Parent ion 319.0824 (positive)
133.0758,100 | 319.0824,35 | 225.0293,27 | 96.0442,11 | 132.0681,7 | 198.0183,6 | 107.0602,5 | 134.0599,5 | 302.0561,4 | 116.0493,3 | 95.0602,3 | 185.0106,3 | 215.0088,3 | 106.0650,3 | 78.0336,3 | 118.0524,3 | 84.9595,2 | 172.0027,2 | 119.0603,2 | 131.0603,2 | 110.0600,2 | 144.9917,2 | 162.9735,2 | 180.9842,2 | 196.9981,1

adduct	[M+H]+
formula	C15H12F2N4S
smiles	Fc1cc(F)c2nc(NC3CN(c4ccccn4)C3)sc2c1
name	4,6-difluoro-N-[1-(pyridin-2-yl)azetidin-3-yl]-1,3-benzothiazol-2-amine
instrument	Orbitrap ID-X
collision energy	stepped or merged NCE 20/30/60
